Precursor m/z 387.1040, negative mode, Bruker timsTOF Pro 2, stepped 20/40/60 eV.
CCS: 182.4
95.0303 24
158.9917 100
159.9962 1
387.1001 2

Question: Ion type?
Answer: [M+HCOO]-
Question: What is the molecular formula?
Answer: C15H19FN2O4S
Question: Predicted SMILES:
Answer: NC(=O)C1CCN(C(=O)CCS(=O)(=O)c2ccc(F)cc2)CC1
